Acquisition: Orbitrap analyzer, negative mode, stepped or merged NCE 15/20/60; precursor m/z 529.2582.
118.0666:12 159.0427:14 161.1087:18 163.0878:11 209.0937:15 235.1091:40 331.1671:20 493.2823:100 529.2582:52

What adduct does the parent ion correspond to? [M+Cl]-. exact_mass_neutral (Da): 494.2893. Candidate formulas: C20H42N6O6S (+0.3 ppm), C28H38N4O4 (-1.0 ppm), C25H39FN4O5 (-3.3 ppm), C26H43N2O5P (-4.4 ppm); 66 CHNOPSFCl formulas within 5 ppm. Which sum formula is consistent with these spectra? C28H38N4O4. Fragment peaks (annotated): 493.2823 C28H37N4O4-; 331.1671 C18H23N2O4-; 235.1091 C12H15N2O3-; 209.0937 C10H13N2O3-; 161.1087 C10H13N2-. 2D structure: CCOC(=O)c1c(C)[nH]c(C(=O)N2CCC(C(C)C(=O)N3CCN(c4ccccc4)CC3)CC2)c1C.
